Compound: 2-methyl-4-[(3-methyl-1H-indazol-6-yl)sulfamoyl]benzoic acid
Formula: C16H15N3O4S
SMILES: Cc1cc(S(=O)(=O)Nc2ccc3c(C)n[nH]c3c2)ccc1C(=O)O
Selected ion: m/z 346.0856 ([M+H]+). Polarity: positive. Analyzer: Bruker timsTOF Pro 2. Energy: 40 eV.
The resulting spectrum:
strong (>30%): 147.080
medium (5-30%): 264.114 146.072 [C8H8N3+] 120.069 119.061 [C7H7N2+] 221.095
weak (<5%): 106.054 105.045 132.057 [C7H6N3+] 195.092
Ion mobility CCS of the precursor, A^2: 188.2
